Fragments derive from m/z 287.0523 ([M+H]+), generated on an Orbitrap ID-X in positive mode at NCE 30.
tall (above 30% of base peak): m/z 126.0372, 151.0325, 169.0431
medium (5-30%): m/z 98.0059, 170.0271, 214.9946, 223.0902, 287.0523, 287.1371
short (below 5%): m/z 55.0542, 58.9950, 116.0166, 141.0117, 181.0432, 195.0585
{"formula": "C11H14N2O3S2", "smiles": "C1(S(=O)(=O)NC(=O)c2cnc(C3CC3)s2)CCC1"}
